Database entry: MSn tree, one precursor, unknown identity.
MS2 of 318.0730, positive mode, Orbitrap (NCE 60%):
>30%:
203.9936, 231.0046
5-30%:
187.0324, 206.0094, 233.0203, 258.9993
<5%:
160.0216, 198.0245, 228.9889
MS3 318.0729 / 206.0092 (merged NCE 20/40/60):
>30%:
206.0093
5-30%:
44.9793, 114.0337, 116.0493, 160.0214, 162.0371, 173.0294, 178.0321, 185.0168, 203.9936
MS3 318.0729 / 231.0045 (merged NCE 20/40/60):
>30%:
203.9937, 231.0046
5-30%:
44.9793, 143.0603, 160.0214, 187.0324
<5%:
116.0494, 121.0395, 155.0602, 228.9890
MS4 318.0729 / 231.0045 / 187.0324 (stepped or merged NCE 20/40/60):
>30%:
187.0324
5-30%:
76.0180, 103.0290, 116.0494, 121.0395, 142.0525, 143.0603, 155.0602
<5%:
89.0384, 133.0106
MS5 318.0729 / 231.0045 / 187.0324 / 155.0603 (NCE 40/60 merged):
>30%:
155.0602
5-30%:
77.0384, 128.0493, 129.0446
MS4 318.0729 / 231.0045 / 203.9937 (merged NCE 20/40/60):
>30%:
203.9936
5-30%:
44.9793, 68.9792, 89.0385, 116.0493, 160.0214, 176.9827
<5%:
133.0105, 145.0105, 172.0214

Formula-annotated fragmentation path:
C15H16N3OS2+, minus C4H9NO gives C11H7N2S2+, minus CS gives C10H7N2S+, minus S gives C10H7N2+
C15H16N3OS2+, minus C4H9NO gives C11H7N2S2+, minus CHN gives C10H6NS2+
{"adduct": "[M+H]+", "formula": "C15H15N3OS2", "smiles": "CC(C)NC(=O)c1sc2nc(-c3cccs3)ccc2c1N", "name": "3-amino-N-isopropyl-6-(2-thienyl)thieno[2,3-b]pyridine-2-carboxamide"}
